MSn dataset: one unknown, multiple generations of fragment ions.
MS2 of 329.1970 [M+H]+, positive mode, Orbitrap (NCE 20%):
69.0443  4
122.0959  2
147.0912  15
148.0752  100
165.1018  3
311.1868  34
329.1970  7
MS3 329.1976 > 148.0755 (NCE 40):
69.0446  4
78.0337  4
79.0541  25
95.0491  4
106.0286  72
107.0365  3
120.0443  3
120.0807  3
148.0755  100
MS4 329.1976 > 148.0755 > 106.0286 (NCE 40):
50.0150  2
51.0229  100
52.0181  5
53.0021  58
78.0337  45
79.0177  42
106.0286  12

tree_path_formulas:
C18H25N4O2+ -(C9H15N3O)-> C9H10NO+ -(C3H6)-> C6H4NO+
Formula: C18H24N4O2
Smiles: O=C(NC1CC(Cn2cccn2)CC1O)c1cc2n(c1)CCCC2
